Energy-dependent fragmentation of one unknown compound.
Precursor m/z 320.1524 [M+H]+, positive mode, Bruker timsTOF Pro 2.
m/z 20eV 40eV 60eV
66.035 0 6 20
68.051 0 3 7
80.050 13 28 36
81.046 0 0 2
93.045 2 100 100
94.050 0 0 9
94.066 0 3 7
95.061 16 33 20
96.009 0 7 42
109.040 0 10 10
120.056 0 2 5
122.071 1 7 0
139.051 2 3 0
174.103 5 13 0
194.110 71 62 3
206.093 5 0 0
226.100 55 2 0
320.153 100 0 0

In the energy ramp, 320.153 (C15H19FN5O2+) starts as the base peak and 93.045 (C5H5N2+) ends as it.
Fragments	226.100 C10H13FN3O2+; 194.110 C10H13FN3+; 109.040 C5H5N2O+; 96.009 C4H2NO2+; 95.061 C5H7N2+; 93.045 C5H5N2+
Formula	C15H18FN5O2
Smiles	CN(CC1CC(F)CN1Cc1cncnc1)C(=O)c1ccon1
